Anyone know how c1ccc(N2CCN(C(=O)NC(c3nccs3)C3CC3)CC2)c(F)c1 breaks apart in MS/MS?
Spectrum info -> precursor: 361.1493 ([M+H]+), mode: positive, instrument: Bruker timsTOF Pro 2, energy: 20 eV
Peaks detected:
High (30-100%): 181.114 [C10H14FN2+] / 138.038 / 181.044 [C8H9N2OS+] | Mid (5-30%): 361.151 [C18H22FN4OS+] | Low (0-5%): 136.023
CCS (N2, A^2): 188.2
